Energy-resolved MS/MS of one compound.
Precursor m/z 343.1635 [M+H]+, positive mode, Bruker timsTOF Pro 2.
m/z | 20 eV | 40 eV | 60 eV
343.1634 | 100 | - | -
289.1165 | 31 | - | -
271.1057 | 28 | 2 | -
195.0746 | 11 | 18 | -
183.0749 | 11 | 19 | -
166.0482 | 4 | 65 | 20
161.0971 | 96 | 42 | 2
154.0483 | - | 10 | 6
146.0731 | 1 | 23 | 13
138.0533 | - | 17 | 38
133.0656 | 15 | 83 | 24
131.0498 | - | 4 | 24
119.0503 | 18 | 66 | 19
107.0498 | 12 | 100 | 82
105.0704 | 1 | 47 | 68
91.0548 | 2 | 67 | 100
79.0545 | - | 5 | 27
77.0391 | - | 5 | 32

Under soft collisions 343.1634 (C17H22F3N2O2+) leads; under hard collisions 91.0548 (C7H7+) leads.
Fragments	289.1165 C13H16F3N2O2+, 271.1057 C13H14F3N2O+, 195.0746 C7H10F3N2O+, 183.0749 C6H10F3N2O+, 166.0482 C6H7F3NO+, 154.0483 C5H7F3NO+, 146.0731 C10H10O+, 138.0533 C5H7F3N+
Formula	C17H21F3N2O2
Smiles	O=C(NCc1ccccc1OC1CCC1)C1CNCC1C(F)(F)F
